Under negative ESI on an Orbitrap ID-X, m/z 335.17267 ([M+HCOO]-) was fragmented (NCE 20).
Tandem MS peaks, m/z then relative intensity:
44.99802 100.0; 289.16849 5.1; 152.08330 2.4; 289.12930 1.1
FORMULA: C15H22N4O2
GROUPS: amide; pyrazole
SMILES: Cc1noc(C)c1C(C)(C)NC(=O)c1cnn(C(C)C)c1
